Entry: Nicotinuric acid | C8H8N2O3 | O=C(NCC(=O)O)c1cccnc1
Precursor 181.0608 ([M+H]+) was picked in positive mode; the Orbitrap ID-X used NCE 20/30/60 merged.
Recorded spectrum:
79.0415 | 19; 80.0493 | 23; 96.0442 | 9; 105.0446 | 2; 107.0603 | 16; 108.0443 | 10;
111.0314 | 3; 117.0446 | 4; 135.0552 | 100; 181.0609 | 45
